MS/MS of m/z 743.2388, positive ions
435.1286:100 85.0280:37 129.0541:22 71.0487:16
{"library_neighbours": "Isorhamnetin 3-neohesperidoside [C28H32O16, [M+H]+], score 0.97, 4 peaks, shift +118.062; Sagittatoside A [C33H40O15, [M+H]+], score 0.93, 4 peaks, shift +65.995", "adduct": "[M+H]+", "neutral_mass": "742.2320", "formula": "C33H42O19", "groups": "phenol; alcohol; glycoside; benzene ring", "name": "Troxerutin", "smiles": "OC1C(O)C(C)OC(OCC2OC(Oc3c(-c4ccc(OCCO)c(OCCO)c4)oc4cc(OCCO)cc(O)c4c3=O)C(O)C(O)C2O)C1O", "instrument": "Orbitrap ID-X", "collision_energy": "20% (normalized)"}
